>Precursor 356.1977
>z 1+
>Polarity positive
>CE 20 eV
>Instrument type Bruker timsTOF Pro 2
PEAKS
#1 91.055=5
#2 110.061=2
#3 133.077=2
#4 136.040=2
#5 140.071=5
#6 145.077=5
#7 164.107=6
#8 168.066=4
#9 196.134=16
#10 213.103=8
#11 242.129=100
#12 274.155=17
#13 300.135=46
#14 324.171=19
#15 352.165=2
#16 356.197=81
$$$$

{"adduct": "[M+H]+", "neutral_losses": "CH4O (methanol) to 324.171", "formula": "C20H25N3O3", "smiles": "COC1(c2nc(Cc3ccccc3)no2)CCN(C(=O)CC2CC2)CC1", "name": "1-[4-(3-benzyl-1,2,4-oxadiazol-5-yl)-4-methoxypiperidin-1-yl]-2-cyclopropylethan-1-one"}
